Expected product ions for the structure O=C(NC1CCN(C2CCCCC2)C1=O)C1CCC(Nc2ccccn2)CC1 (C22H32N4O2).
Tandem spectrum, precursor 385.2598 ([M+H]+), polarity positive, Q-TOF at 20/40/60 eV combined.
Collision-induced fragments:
Mz:385.260, intensity:999; Mz:203.119, intensity:916; Mz:95.061, intensity:383; Mz:183.150, intensity:187; Mz:112.112, intensity:144
Mz:81.070, intensity:110; Mz:367.249, intensity:93; Mz:121.040, intensity:90; Mz:78.034, intensity:65; Mz:185.108, intensity:55
Mz:84.044, intensity:34; Mz:79.054, intensity:29; Mz:175.124, intensity:28; Mz:166.123, intensity:25
